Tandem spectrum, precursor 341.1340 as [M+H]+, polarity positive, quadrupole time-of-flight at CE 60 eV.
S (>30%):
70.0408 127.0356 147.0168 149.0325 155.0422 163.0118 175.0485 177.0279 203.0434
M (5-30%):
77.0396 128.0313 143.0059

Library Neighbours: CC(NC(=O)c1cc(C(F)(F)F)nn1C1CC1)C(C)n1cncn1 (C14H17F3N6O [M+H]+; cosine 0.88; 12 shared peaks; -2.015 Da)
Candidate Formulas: C10H21ClN6O5 (+1.6 ppm), C14H15F3N6O (+2.3 ppm), C11H22ClFN6OS (+5.5 ppm); 68 CHNOPSFCl formulas within 10 ppm
Formula: C14H15F3N6O
Fragments: 203.0434 C8H6F3N2O+, 163.0118 C5H2F3N2O+, 149.0325 C5H4F3N2+
Smiles: O=C(NCC1(n2cncn2)CC1)c1cc(C(F)(F)F)nn1C1CC1
